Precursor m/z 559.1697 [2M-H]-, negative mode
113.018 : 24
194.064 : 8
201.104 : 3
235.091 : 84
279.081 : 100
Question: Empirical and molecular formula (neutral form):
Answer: C13H16N2O3S
Question: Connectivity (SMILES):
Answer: O=C(O)c1csc(CNC(=O)C2CC3CCC2C3)n1
Question: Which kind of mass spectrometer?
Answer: Bruker timsTOF Pro 2
Question: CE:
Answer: stepped 20/40/60 eV
Question: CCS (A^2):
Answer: 230.5
